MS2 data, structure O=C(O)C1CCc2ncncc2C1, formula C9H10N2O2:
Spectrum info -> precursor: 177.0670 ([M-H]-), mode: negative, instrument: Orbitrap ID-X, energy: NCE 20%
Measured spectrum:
177.067[100%]
133.077[97%]
131.061[5%]
117.046[12%]
